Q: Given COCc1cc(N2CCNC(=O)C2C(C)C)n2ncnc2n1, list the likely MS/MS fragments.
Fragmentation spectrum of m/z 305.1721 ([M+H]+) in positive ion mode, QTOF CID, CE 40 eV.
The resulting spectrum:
strong (>30%): 83.0501 [C5H7O+] 126.0921 [C7H12NO+] 148.0625 [C6H6N5+] 180.0887 [C7H10N5O+]
medium (5-30%): 70.0296 [C3H4NO+] 95.0358 109.0766 [C6H9N2+] 121.0518 [C5H5N4+] 123.0559 [C6H7N2O+] 139.0875 [C7H11N2O+] 174.0781 [C8H8N5+] 192.0896 [C8H10N5O+] 201.0894 [C9H9N6+] 206.1047 [C9H12N5O+] 217.0840 [C9H9N6O+] 249.1103 [C10H13N6O2+]
Collision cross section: 172.7
